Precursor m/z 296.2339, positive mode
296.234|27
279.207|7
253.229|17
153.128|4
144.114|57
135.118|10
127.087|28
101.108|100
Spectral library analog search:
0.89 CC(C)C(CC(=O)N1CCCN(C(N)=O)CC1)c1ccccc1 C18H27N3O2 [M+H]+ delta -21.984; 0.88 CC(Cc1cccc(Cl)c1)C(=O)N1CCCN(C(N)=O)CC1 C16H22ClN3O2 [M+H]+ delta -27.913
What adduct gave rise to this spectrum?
[M+H]+
Exact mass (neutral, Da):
295.2260
Elemental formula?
C16H29N3O2
What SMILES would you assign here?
CC(CC(=O)N1CCCN(C(N)=O)CC1)C1CCCCC1
Instrument:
Bruker timsTOF Pro 2
Energy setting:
20 eV
Collision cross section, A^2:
172.8
